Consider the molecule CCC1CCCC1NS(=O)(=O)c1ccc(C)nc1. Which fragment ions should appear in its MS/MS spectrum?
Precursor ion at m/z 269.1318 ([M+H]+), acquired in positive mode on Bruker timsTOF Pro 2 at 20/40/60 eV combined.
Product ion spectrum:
269.1320:527 175.0352:60 173.0385:999 158.0274:20 112.1125:192 110.0603:85 93.0577:669 92.0498:107 82.0655:29 78.0339:22 67.0422:21 66.0468:24
Collision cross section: 165.7
